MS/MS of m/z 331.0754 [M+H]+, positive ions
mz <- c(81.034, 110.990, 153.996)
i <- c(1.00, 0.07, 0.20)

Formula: C16H14N2O4S
Fragments: 153.996 C6H4NO2S+; 110.990 C5H3OS+; 81.034 C5H5O+
Groups: amide, furan, thiophene
Smiles: NC(=O)c1ccc(C(=O)N(Cc2ccco2)Cc2ccco2)s1
Instrument: Bruker timsTOF Pro 2
Collision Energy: 40 eV
Ccs: 173.4
